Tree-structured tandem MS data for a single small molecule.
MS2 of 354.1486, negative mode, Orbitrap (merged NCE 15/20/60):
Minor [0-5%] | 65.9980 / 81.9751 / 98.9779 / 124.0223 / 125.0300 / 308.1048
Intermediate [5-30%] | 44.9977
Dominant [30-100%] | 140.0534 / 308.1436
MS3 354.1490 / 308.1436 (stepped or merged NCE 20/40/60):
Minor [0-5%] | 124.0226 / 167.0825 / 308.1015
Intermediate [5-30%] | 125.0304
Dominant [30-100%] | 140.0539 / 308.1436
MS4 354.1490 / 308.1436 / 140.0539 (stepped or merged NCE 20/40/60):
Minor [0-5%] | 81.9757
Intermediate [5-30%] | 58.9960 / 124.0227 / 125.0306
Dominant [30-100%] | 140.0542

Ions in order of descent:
C16H24N3O4S-, minus CH2O2 gives C15H22N3O2S-, minus C8H12N2O2 gives C7H10NS-
How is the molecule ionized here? [M+HCOO]-. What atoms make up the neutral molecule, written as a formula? C15H23N3O2S. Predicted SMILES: CC(NC(=O)C1CCCC(=O)N1)c1nc(C(C)(C)C)cs1.
